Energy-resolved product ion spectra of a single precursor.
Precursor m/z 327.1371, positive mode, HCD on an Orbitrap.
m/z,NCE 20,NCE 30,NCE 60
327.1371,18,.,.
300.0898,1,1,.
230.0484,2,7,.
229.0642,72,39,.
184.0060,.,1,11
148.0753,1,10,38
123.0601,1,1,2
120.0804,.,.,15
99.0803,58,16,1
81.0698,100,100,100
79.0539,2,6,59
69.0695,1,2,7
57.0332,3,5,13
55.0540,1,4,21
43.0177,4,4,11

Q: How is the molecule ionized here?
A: [M+H]+
Q: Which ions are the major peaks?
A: 229.0642 C9H13N2O3S+, 184.0060 C7H6NO3S+, 148.0753 C9H10NO+, 120.0804 C8H10N+, 99.0803 C6H11O+, 81.0698 C6H9+, 79.0539 C6H7+, 57.0332 C3H5O+
Q: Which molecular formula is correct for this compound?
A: C15H22N2O4S
Q: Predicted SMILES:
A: CN(C)C(=O)c1cccc(S(=O)(=O)NC2CCCOCC2)c1
